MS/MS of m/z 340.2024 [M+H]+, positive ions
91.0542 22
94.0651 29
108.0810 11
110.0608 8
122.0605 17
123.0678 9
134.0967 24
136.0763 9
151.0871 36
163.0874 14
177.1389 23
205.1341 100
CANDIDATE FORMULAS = C20H25N3O2 (+1.3 ppm), C13H22FN9O (+5.9 ppm), C16H21N9 (+9.2 ppm); 29 CHNOPSFCl formulas within 10 ppm
FORMULA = C20H25N3O2
SMILES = Cn1ccc(CN2CCC(NC(=O)Cc3ccccc3)CC2)cc1=O
NAME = N-{1-[(1-methyl-2-oxo-1,2-dihydropyridin-4-yl)methyl]piperidin-4-yl}-2-phenylacetamide
INSTRUMENT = Bruker timsTOF Pro 2
COLLISION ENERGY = 40 eV
CCS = 186.5
